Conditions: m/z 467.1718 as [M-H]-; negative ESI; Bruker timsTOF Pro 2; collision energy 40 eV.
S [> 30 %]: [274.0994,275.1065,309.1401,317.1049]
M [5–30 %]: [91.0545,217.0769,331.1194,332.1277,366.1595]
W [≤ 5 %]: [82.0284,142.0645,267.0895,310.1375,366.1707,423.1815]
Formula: C27H24N4O4
Groups: carboxylic acid, tertiary amine, benzene ring, pyridine, pyrimidine
Smiles: Cn1cc(C=C2CN(Cc3ccccc3)Cc3c2nc2ccccc2c3C(=O)O)c(=O)n(C)c1=O
